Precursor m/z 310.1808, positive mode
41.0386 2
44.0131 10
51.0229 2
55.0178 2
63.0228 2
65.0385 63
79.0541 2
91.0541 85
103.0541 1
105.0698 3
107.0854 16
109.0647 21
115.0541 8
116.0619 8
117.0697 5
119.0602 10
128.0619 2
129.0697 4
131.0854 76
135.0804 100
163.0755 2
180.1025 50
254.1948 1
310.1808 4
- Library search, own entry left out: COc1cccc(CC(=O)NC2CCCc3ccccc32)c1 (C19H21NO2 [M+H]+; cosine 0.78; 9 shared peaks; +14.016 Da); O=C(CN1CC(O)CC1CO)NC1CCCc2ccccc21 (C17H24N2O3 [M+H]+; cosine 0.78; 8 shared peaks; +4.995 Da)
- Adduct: [M+H]+
- what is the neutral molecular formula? C20H23NO2
- Diagnostic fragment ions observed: 91.0541 = benzyl/tropylium
- Write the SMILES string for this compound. Cc1cccc(OC(C)C(=O)NC2CCCc3ccccc32)c1
- Instrument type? Orbitrap ID-X, MSn scans merged into one pseudo-MS2
- Which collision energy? merged NCE 15/20/40/60
